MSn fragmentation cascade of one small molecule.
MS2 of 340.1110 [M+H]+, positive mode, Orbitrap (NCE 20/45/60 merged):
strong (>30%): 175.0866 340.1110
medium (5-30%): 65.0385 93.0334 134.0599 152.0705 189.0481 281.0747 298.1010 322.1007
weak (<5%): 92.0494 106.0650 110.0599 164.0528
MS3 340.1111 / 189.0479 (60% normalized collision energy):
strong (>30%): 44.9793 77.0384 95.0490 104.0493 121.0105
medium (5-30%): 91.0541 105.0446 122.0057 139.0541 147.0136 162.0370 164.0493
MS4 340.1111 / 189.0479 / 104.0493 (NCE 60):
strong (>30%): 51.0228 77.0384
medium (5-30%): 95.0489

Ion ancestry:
C18H18N3O2S+, minus C8H9NO2 gives C10H9N2S+, minus C3H3NS gives C7H6N+
{"formula": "C18H17N3O2S", "smiles": "CC(=O)Nc1cccc(Oc2nc(C)nc3sc4c(c23)CCC4)c1"}
